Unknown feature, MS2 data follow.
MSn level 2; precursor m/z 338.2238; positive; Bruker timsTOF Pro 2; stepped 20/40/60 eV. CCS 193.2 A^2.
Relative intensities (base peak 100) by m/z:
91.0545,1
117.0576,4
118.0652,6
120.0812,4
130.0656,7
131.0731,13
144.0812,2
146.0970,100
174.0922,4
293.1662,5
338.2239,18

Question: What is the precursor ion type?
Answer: [M+H]+
Question: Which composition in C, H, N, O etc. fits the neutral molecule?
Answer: C21H27N3O
Question: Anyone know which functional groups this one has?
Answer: amide, tertiary amine, aniline nitrogen, benzene ring
Question: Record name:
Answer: N-{4-[2-(dimethylamino)ethyl]phenyl}-1-methyl-1,2,3,4-tetrahydroquinoline-4-carboxamide
Question: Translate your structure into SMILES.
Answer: C1CN(C)c2ccccc2C1C(=O)Nc1ccc(CCN(C)C)cc1
